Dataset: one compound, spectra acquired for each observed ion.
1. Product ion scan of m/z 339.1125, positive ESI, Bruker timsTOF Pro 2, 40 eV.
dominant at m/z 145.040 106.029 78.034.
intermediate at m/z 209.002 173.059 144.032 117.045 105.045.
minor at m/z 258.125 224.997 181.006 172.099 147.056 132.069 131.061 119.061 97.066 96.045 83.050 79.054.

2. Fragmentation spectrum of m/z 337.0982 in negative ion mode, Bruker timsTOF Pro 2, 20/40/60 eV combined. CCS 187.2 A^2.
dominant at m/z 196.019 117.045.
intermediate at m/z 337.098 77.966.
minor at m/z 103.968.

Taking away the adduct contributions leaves 338.1052 from 339.1125 as [M+H]+, 338.1055 from 337.0982 as [M-H]-.
Formula	C14H18N4O4S
Fragments	from the [M-H]- precursor, 196.019 C7H6N3O2S-; 117.045 C7H5N2-; 77.966 NO2S-
Smiles	n1c(S(N)(=O)=O)c2ccccn2c1C(=O)NCC1(C)CCOC1
